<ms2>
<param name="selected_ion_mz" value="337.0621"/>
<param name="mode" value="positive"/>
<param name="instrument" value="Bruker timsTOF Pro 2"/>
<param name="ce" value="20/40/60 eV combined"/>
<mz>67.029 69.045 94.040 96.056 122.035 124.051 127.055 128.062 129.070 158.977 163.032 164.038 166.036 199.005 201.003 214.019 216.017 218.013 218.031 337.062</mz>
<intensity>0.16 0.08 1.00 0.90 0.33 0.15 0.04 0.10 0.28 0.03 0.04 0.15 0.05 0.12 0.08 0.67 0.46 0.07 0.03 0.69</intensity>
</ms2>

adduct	[M+H]+
formula	C15H14Cl2N4O
smiles	n1ccnc(C(=O)N2CCc3cc(Cl)c(Cl)cc3C2C)c1N
